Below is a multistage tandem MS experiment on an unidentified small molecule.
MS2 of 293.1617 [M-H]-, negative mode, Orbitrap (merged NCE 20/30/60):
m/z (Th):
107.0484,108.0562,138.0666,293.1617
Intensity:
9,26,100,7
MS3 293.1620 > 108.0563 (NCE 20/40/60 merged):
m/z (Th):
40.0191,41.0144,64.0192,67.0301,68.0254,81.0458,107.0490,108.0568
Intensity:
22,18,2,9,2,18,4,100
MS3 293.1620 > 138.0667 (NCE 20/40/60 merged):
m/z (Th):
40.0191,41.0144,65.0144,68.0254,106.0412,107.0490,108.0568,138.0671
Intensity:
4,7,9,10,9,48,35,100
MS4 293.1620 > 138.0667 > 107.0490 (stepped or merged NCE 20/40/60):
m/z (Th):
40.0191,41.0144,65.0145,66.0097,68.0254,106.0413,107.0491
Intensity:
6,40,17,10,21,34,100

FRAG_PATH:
C14H21N4O3- -(C9H15NO3)-> C5H6N3-
C14H21N4O3- -(C8H13NO2)-> C6H8N3O- -(CH3O)-> C5H5N3-
Which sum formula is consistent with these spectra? C14H22N4O3
Elucidated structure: COCc1cc(NC(=O)NC2CCOC(C)(C)C2)ncn1
